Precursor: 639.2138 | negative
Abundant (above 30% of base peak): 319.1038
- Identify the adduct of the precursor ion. [2M-H]-
- Neutral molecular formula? C15H17FN4OS
- formula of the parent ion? C30H33F2N8O2S2-
- Annotated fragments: 319.1038 C15H16FN4OS-
- Which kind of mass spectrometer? Bruker timsTOF Pro 2
- CE: 20 eV
- CCS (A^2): 241.3
